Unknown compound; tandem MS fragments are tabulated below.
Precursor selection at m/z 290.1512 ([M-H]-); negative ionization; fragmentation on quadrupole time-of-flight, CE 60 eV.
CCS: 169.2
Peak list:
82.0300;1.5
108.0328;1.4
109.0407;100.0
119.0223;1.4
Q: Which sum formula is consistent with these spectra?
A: C15H21N3O3
Q: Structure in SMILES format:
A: CCCC(=O)N1CCCCC1C(=O)Nc1ncccc1O
Q: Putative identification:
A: 1-butanoyl-N-(3-hydroxypyridin-2-yl)piperidine-2-carboxamide
